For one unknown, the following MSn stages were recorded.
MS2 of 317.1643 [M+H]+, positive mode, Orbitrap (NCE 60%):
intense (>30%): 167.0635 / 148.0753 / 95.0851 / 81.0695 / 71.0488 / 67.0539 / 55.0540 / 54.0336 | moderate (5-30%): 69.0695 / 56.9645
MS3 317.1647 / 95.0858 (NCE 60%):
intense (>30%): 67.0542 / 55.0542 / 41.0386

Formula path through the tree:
C13H25N4O3S+, minus C6H14N4O3S gives C7H11+
1. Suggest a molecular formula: C13H24N4O3S
2. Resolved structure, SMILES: CCC(CC)C1CC(NS(=O)(=O)c2cn(C)nn2)CCO1
